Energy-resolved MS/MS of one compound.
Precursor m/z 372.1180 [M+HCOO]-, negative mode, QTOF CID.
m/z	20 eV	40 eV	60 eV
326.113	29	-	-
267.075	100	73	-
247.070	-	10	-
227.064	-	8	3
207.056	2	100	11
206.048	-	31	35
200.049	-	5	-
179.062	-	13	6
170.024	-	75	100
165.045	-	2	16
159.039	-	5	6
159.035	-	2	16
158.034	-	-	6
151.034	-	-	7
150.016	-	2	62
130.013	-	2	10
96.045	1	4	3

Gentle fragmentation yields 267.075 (C13H10F3N2O-) as the main ion, while stronger fragmentation makes 170.024 (C8H3F3N-) the main ion.
fragments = 326.113 C15H15F3N3O2-; 267.075 C13H10F3N2O-; 179.062 C12H7N2-; 170.024 C8H3F3N-; 159.035 C9H4FN2-; 150.016 C8H2F2N-
formula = C15H16F3N3O2
smiles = N#Cc1ccc(N2CCCC(O)(CC(N)=O)C2)c(C(F)(F)F)c1
